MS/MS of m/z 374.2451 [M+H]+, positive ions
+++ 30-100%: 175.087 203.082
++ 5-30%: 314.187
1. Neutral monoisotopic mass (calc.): 373.2365
2. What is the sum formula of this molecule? C21H31N3O3
3. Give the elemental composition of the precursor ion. C21H32N3O3+
4. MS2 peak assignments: 314.187 C18H24N3O2+, 203.082 C11H11N2O2+, 175.087 C10H11N2O+
5. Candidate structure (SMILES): CCCOC1(CNC(=O)C2CCCN2C(=O)c2ccccn2)CCCCC1
6. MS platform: Bruker timsTOF Pro 2
7. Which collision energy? 20 eV
8. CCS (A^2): 194.2
